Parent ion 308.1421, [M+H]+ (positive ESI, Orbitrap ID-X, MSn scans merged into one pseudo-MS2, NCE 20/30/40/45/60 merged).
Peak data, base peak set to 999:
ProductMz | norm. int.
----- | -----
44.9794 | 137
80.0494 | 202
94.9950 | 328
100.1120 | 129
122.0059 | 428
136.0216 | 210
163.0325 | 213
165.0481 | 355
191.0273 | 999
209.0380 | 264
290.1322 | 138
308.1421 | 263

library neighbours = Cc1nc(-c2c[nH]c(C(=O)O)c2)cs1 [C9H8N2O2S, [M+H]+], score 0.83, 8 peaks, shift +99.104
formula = C15H21N3O2S
precursor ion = C15H22N3O2S+
fragments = 191.0273 C9H7N2OS+; 165.0481 C8H9N2S+; 163.0325 C8H7N2S+
smiles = Cc1nc(-c2c[nH]c(C(=O)NC(C)(C)C(C)(C)O)c2)cs1
